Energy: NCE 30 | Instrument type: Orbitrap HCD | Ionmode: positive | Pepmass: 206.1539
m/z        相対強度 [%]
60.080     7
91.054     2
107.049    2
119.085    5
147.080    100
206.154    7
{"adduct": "[M+H]+", "formula": "C13H19NO", "smiles": "C1(NCCC)CCc2c(O)cccc2C1"}
